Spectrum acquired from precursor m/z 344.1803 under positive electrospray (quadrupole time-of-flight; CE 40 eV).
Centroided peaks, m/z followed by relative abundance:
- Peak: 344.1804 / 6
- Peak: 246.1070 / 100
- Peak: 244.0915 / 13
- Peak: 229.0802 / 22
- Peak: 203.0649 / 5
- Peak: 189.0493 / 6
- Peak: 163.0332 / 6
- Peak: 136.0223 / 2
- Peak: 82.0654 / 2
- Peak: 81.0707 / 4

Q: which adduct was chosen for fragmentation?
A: [M+H]+
Q: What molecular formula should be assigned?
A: C19H25N3OS
Q: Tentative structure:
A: c1sc(C2CCN(C(=O)CCC(C)C)CC2)nc1-c1ccncc1
Q: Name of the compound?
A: 4-methyl-1-{4-[4-(pyridin-4-yl)-1,3-thiazol-2-yl]piperidin-1-yl}pentan-1-one
